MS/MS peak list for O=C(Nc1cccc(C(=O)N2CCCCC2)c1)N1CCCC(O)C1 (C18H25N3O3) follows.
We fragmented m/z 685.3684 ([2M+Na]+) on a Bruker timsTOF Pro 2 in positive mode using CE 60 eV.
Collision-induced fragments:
TALL (over 30%) | 354.179
MEDIUM (5 to 30%) | 253.098
